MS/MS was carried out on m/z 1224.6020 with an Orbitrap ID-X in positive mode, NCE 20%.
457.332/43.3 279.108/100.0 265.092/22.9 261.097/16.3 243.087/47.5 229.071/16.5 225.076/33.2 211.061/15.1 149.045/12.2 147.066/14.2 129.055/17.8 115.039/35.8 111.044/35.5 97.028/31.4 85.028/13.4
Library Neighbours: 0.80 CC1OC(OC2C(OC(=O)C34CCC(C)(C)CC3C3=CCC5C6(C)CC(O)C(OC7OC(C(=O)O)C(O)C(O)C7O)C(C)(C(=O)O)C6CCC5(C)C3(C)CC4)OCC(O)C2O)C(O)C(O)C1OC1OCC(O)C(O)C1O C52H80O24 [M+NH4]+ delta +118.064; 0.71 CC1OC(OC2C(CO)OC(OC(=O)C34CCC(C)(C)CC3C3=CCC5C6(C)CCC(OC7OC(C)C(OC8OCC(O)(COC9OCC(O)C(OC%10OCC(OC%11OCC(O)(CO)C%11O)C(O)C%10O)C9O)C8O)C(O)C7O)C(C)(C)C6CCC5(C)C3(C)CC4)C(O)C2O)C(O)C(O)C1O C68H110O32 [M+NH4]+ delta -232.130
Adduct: [M+NH4]+
Neutral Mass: 1206.5669
Formula: C57H90O27
Fragments: 279.108 C11H19O8+; 243.087 C11H15O6+; 115.039 C5H7O3+
Smiles: CC1OC(OC2C(OC(=O)C34CCC(C)(C)CC3C3=CCC5C6(C)CC(O)C(OC7OC(CO)C(O)C(O)C7OC7OCC(O)C(O)C7O)C(C)(C(=O)O)C6CCC5(C)C3(C)CC4)OCC(O)C2O)C(O)C(O)C1OC1OCC(O)C(O)C1O
